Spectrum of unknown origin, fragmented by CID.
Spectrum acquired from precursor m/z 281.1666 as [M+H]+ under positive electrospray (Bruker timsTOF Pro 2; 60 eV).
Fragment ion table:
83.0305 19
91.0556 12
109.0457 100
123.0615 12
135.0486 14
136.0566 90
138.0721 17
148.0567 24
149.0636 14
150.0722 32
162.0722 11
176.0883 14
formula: C15H21FN2O2
smiles: COCC(=O)NC1CCCN(c2cc(C)ccc2F)C1
